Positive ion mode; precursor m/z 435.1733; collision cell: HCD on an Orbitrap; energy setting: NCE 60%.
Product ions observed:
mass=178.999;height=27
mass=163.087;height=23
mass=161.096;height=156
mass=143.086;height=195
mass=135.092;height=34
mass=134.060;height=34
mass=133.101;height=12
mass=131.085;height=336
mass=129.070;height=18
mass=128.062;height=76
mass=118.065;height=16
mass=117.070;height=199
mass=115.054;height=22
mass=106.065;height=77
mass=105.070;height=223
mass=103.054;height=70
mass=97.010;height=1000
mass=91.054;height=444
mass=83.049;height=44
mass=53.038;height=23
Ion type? [M+H]+
Formula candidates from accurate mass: C25H26N2O3S (-0.9 ppm), C14H31N2O11P (-1.2 ppm), C22H24F2N2O5 (+1.6 ppm), C22H27FN2O4S (-3.5 ppm); 95 CHNOPSFCl formulas within 5 ppm
Give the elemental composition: C25H26N2O3S
Give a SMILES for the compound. O=C(Cc1ccc(NC(=O)C2(c3ccccc3)CCOCC2)cc1)NCc1cccs1
